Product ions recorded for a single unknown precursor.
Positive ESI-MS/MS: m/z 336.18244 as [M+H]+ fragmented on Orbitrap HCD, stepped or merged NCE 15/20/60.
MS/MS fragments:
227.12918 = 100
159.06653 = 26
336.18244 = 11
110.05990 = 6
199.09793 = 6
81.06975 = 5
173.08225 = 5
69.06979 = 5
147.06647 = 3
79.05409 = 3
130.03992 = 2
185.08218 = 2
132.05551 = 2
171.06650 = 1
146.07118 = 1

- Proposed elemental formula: C19H21N5O
- Identify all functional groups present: aniline nitrogen, pyridine, piperidine, pyrimidine
- Putative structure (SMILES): C1CC(COc2ccncc2C)CCN1c1ncnc2cnccc12
